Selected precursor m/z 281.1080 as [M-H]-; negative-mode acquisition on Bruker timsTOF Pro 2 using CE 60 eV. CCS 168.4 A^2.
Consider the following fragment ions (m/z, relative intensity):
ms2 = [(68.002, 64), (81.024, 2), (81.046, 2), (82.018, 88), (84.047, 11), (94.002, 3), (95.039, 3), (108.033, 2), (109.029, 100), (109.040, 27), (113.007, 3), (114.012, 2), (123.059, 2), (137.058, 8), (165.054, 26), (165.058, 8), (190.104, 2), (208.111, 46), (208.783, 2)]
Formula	C12H18N4O2S
Fragments	109.040 C5H5N2O-, 109.029 C6H5O2-, 84.047 C4H6NO-
Smiles	s1nc(C)nc1NC(=O)C(C(C)C)N1CCCC1=O
Name	3-methyl-N-(3-methyl-1,2,4-thiadiazol-5-yl)-2-(2-oxopyrrolidin-1-yl)butanamide
